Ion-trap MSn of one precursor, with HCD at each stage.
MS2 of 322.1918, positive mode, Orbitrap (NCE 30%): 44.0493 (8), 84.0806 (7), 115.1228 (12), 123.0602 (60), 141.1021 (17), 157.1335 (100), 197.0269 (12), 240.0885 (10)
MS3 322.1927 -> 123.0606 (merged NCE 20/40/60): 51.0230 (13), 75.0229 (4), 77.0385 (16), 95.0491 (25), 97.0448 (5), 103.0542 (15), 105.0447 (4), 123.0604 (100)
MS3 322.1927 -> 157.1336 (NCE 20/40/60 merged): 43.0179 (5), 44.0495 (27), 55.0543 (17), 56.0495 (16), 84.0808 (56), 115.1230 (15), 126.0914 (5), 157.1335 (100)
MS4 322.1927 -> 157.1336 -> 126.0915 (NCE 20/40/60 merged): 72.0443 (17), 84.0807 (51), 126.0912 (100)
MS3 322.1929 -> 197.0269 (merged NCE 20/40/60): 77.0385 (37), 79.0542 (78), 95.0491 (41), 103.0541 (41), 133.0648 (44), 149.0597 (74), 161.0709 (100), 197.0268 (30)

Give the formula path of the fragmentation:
C17H25FN3O2+ -(C9H17N3O2)-> C8H8F+
C17H25FN3O2+ -(C9H8FNO)-> C8H17N2O+ -(CH5N)-> C7H12NO+
- Ion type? [M+H]+
- Which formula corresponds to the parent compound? C17H24FN3O2
- What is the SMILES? CC(=O)N1CCC(CN(C)C(=O)NCc2ccc(F)c(C)c2)C1
